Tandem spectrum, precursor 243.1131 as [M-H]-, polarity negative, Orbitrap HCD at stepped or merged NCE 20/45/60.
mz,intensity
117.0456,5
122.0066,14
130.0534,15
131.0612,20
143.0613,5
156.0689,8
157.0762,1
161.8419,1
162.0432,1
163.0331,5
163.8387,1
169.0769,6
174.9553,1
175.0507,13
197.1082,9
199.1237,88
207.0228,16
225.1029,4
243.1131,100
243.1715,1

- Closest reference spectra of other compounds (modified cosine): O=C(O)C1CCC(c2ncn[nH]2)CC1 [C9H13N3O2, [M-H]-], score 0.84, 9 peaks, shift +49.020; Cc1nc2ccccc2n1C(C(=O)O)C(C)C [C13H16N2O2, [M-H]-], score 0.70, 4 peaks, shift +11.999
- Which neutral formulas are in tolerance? C9H17ClN6 (+0.2 ppm), C11H20ClF3 (-0.8 ppm), C9H16F4N2O (+2.0 ppm), C14H16N2O2 (-3.3 ppm), C6H18ClFN6O (-4.5 ppm); 6 CHNOPSFCl formulas within 5 ppm
- Formula: C14H16N2O2
- Rings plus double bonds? 8
- Molecular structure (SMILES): O=C(O)C1CCCCC1c1nc2ccccc2[nH]1
